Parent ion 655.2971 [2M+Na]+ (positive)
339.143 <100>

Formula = C16H20N4O3
Fragments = 339.143 C16H20N4NaO3+
Instrument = Bruker timsTOF Pro 2
Collision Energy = 20 eV
Ccs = 232.2
